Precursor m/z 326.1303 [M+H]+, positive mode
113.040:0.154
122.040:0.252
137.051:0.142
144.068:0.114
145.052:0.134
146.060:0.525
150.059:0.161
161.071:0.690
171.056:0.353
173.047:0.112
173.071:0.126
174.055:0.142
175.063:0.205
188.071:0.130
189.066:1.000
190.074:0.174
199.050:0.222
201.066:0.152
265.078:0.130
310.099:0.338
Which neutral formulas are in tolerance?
C18H16FN3O2 (+1.1 ppm), C7H19ClF3N7O2 (-3.3 ppm), C17H21ClFNO2 (-4.5 ppm); 24 CHNOPSFCl formulas within 5 ppm
Molecular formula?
C18H16FN3O2
Product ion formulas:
310.099 C17H13FN3O2+, 265.078 C16H10FN2O+, 201.066 C11H9N2O2+, 199.050 C11H7N2O2+, 173.071 C10H9N2O+, 171.056 C10H7N2O+
In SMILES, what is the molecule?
Fc1cccc(Nc2n[nH]c3c2Cc2cc(OC)c(OC)cc2-3)c1
Instrument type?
Orbitrap ID-X
Energy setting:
NCE 60%
